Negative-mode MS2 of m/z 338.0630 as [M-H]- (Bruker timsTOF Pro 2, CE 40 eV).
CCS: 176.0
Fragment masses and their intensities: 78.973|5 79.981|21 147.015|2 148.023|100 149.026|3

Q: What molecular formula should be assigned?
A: C14H17N3O3S2
Q: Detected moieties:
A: amide; sulfonamide; benzene ring; pyrrolidine
Q: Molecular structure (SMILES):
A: Cc1ccc2snc(C(=O)N3CCC(CS(N)(=O)=O)C3)c2c1
Q: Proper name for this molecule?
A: [1-(5-methyl-1,2-benzothiazole-3-carbonyl)pyrrolidin-3-yl]methanesulfonamide
